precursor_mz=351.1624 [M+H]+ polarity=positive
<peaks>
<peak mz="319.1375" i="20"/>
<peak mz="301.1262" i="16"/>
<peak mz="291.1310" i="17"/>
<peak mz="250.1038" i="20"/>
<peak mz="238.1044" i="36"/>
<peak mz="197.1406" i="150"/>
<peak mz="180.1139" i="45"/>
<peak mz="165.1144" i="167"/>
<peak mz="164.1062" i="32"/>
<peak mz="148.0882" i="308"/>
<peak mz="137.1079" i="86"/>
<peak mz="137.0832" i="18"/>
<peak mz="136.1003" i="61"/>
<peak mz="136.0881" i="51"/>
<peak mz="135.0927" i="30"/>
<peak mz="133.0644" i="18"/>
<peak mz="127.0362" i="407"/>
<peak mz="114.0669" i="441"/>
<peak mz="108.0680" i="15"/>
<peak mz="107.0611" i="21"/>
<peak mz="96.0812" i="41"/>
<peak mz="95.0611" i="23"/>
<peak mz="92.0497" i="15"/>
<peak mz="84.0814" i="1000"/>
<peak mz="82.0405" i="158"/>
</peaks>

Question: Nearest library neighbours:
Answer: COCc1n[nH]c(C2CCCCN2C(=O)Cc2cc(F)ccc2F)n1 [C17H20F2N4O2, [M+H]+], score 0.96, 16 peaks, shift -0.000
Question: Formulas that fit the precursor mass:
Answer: C17H20F2N4O2 (-0.9 ppm), C12H21ClF2N8 (+1.6 ppm), C10H25F2N4O5P (+5.9 ppm), C12H26ClF3N4S (+9.3 ppm); 63 CHNOPSFCl formulas within 10 ppm
Question: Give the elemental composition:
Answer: C17H20F2N4O2
Question: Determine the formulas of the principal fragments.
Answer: 127.0362 C7H5F2+, 114.0669 C4H8N3O+, 96.0812 C6H10N+, 84.0814 C5H10N+, 82.0405 C3H4N3+
Question: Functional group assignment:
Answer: amide, methoxy, benzene ring, piperidine, aryl fluoride
Question: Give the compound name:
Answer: 2-(2,6-difluorophenyl)-1-{2-[3-(methoxymethyl)-1H-1,2,4-triazol-5-yl]piperidin-1-yl}ethan-1-one
Question: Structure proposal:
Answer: COCc1n[nH]c(C2CCCCN2C(=O)Cc2c(F)cccc2F)n1
Question: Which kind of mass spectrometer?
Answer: Bruker timsTOF Pro 2
Question: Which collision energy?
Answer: 40 eV
Question: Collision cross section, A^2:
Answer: 178.3
